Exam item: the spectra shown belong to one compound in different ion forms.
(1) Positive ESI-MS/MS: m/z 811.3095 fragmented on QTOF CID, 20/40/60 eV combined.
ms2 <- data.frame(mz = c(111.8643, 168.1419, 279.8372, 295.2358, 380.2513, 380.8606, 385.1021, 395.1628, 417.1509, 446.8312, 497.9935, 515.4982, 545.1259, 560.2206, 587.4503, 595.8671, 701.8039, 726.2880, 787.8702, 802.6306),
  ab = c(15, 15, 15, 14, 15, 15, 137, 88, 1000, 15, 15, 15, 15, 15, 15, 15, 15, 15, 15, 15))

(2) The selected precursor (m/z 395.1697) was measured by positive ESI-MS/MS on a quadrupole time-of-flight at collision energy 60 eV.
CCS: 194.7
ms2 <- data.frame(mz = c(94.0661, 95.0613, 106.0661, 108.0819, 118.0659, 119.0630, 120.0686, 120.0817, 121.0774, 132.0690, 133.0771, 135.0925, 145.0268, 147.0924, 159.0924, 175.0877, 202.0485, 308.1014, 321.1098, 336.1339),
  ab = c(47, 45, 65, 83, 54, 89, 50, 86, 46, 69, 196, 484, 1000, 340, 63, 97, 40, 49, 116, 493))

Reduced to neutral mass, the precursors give 394.1601 from 811.3095 as [2M+Na]+, 394.1624 from 395.1697 as [M+H]+.
- Write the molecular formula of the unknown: C19H21F3N4O2
- Peak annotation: from the [2M+Na]+ precursor, 417.1509 C19H21F3N4NaO2+
- Proposed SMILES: O=C(Cn1cnc2c1CCNC21CCOCC1)NCc1c(F)cc(F)cc1F
